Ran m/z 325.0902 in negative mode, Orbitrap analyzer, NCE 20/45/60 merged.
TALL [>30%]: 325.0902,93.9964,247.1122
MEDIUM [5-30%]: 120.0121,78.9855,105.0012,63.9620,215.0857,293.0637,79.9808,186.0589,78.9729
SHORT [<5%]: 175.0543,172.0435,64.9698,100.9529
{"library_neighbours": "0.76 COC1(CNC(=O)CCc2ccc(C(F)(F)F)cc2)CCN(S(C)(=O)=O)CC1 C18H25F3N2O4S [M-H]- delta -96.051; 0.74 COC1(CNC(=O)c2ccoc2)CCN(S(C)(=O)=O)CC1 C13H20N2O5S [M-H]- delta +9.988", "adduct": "[M-H]-", "candidate_formulas": "C17H12F2N4O (-1.4 ppm), C11H22N2O5S2 (+1.4 ppm), C16H16F2O5 (+2.7 ppm); 36 CHNOPSFCl formulas within 5 ppm", "formula": "C11H22N2O5S2", "groups": "methoxy, sulfonamide, piperidine", "smiles": "COC1(CNS(=O)(=O)C2CC2)CCN(S(C)(=O)=O)CC1"}
